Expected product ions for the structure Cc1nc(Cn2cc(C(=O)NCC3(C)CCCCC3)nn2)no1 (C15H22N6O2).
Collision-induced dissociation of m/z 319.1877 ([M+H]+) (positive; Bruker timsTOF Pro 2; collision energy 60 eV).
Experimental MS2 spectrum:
s [30-100%]:
95.0480; 96.0562; 97.0400; 111.0670
m [5-30%]:
77.0393; 79.0542; 81.0707; 82.0290; 84.0562; 91.0549; 93.0693; 94.0401; 94.0661; 108.0804; 109.1013; 112.0513; 134.0370; 139.0616; 150.1275; 154.1235
CCS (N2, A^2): 184.0
